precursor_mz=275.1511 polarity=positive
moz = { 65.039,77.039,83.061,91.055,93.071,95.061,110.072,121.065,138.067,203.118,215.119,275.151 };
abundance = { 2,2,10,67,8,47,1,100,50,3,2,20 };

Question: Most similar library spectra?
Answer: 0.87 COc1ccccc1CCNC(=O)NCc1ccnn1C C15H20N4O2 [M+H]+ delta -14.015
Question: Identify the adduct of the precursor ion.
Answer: [M+H]+
Question: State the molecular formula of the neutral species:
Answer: C14H18N4O2
Question: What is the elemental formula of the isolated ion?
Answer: C14H19N4O2+
Question: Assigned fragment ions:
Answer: 138.067 C6H8N3O+, 121.065 C8H9O+, 91.055 C7H7+
Question: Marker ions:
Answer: 91.055 = benzyl/tropylium, 77.039 = phenyl
Question: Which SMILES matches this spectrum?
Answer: COc1ccccc1CNC(=O)NCc1ccnn1C
Question: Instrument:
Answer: Bruker timsTOF Pro 2
Question: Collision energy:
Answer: stepped 20/40/60 eV
Question: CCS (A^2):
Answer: 167.2
